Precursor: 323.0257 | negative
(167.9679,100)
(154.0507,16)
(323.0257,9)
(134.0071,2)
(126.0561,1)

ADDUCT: [M-H]-
CANDIDATE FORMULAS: C15H6ClFN6 (+1.0 ppm), C8H14ClN6O2PS (+1.4 ppm), C14H13ClN2O3S (-1.7 ppm), C14H16Cl2F2S (+3.7 ppm); 56 CHNOPSFCl formulas within 5 ppm
FORMULA: C14H13ClN2O3S
FRAGMENTS: 167.9679 C7H3ClNS-, 154.0507 C7H8NO3-
SMILES: O=C(O)C1CCCCN1C(=O)c1sc2ncccc2c1Cl
INSTRUMENT: Orbitrap ID-X, MSn scans merged into one pseudo-MS2
COLLISION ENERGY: merged NCE 20/30/40/60
